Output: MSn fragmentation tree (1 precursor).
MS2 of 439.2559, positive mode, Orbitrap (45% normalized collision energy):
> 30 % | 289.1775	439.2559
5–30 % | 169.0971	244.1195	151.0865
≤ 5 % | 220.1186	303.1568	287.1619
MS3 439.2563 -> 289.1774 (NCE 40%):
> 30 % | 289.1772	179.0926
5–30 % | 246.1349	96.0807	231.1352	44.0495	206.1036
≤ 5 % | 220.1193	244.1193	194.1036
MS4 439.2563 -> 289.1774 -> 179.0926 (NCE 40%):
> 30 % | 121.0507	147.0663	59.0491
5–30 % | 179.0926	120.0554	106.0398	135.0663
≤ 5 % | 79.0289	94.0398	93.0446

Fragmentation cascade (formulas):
C22H31N8O2+ -(C8H10N2O)-> C14H21N6O+ -(C6H10N2)-> C8H11N4O+
Question: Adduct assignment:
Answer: [M+H]+
Question: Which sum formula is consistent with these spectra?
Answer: C22H30N8O2
Question: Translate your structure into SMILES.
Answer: COCCn1cnc2c(N3CC4CN(C(=O)c5cc(C(C)(C)C)[nH]n5)CC4C3)ncnc21
